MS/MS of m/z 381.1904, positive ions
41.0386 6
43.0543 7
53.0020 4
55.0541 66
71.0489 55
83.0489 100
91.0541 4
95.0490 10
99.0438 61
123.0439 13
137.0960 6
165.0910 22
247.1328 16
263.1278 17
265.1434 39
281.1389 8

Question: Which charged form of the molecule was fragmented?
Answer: [M+H]+
Question: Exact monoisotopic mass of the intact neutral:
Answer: 380.1835
Question: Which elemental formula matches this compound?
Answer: C20H28O7
Question: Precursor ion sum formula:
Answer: C20H29O7+
Question: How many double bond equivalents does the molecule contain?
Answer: 7
Question: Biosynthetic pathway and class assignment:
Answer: Terpenoids; Sesquiterpenoids; Germacrane sesquiterpenoids
Question: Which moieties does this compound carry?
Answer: ester; ketone; alcohol
Question: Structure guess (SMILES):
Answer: CC=C(C)C(=O)OC1C=C(CO)C(=O)C(OC(=O)C(C)=CCO)C1C(C)C
Question: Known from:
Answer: Sphaeranthus confertifolius
Question: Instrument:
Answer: Orbitrap ID-X, MSn scans merged into one pseudo-MS2
Question: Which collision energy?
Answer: stepped or merged NCE 15/20/40/60
